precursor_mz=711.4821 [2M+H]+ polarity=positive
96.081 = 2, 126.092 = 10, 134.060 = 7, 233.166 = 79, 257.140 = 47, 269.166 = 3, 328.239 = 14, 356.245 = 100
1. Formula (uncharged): C20H29N5O
2. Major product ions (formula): 356.245 C20H30N5O+; 257.140 C14H17N4O+; 233.166 C14H21N2O+; 134.060 C8H8NO+; 126.092 C7H12NO+
3. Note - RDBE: 9
4. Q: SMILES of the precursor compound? Cc1cc(C(=O)N2CCC(C)CC2)ccc1NCc1cn(C(C)C)nn1
5. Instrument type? Bruker timsTOF Pro 2
6. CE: 40 eV
7. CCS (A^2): 268.5
